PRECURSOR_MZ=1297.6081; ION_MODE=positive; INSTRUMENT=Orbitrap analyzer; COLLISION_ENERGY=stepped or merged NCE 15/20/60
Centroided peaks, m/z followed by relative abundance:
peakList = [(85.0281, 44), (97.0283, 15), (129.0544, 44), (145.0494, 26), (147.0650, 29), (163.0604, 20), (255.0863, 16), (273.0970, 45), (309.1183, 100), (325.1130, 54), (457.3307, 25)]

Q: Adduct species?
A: [M+H]+
Q: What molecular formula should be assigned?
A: C60H96O30
Q: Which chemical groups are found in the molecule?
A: carboxylic acid; ester; alcohol; glycoside
Q: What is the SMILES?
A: CC1OC(OC2C(CO)OC(OCC3OC(OC(=O)C45CCC(C)(C)CC4C4=CCC6C7(C)CC(O)C(OC8OC(CO)C(O)C(O)C8O)C(C)(C(=O)O)C7CCC6(C)C4(C)CC5)C(OC4OC(CO)C(O)C(O)C4O)C(O)C3O)C(O)C2O)C(O)C(O)C1O
